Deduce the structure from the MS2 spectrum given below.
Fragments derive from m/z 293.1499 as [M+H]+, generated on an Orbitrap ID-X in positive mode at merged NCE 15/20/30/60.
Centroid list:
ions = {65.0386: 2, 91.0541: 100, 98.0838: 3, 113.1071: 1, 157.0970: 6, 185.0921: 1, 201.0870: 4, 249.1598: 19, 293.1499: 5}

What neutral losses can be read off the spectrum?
CO2 (carbon dioxide) to 249.1598; C7H8 (toluene) to 201.0870
Formula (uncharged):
C15H20N2O4
Deduced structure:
O=C(O)CN1CCCN(C(=O)OCc2ccccc2)CC1
